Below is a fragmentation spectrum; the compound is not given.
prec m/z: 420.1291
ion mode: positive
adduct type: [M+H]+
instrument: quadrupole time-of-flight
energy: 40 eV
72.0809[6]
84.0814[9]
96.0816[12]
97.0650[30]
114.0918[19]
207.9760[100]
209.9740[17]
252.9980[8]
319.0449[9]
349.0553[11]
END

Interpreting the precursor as [M+H]+ gives M = 420.1291 - 1.0073, i.e. 419.1218 Da.
Elemental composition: C20H26BrN3O2, +2.3 ppm, RDBE 9.
Fragment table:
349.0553 C16H18BrN2O2+, loss of pyrrolidine (C4H9N)
319.0449 C15H16BrN2O+, loss of C5H11NO
252.9980 C10H10BrN2O+, loss of C10H17NO
207.9760 C9H7BrN+, loss of C11H20N2O2
114.0918 C6H12NO+, loss of C14H15BrN2O
97.0650 C6H9O+, loss of C14H18BrN3O
96.0816 C6H10N+, loss of C14H17BrN2O2
84.0814 C5H10N+, loss of C15H17BrN2O2
72.0809 C4H10N+, loss of C16H17BrN2O2
Candidate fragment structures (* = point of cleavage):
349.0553 *C1(CNC(=O)Cc2c[nH]c3cccc(Br)c23)CCOCC1
252.9980 *NC(=O)Cc1c[nH]c2cccc(Br)c12
207.9760 *Cc1c[nH]c2cccc(Br)c12
114.0918 *NCC1(*)CCOCC1
The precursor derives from 2-(4-bromo-1H-indol-3-yl)-N-{[4-(pyrrolidin-1-yl)oxan-4-yl]methyl}acetamide (C20H26BrN3O2), SMILES O=C(Cc1c[nH]c2cccc(Br)c12)NCC1(N2CCCC2)CCOCC1.
